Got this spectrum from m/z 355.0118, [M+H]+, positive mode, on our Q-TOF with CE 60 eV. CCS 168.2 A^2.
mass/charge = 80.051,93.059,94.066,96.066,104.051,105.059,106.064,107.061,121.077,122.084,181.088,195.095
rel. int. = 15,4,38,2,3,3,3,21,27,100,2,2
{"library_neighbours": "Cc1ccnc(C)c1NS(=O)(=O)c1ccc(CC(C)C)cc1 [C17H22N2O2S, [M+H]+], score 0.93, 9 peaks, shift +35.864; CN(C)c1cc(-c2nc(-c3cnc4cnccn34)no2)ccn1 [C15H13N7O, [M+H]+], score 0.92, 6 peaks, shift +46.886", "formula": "C14H15BrN2O2S", "precursor_ion": "C14H16BrN2O2S+", "fragments": "122.084 C7H10N2+, 121.077 C7H9N2+, 94.066 C6H8N+", "smiles": "Cc1ccc(S(=O)(=O)Nc2c(C)ccnc2C)c(Br)c1", "name": "2-bromo-N-(2,4-dimethylpyridin-3-yl)-4-methylbenzene-1-sulfonamide"}
